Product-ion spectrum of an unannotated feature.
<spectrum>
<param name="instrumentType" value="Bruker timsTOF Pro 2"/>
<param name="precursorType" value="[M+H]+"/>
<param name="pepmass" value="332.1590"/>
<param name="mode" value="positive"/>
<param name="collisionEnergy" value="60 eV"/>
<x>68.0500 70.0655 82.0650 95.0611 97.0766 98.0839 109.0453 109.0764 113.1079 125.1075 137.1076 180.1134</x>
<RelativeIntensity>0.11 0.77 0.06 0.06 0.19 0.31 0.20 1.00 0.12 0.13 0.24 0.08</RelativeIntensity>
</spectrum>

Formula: C15H20F3N3O2
Smiles: c1cccc(OC(F)(F)F)c1CNC(=O)CN1CCN(C)CC1
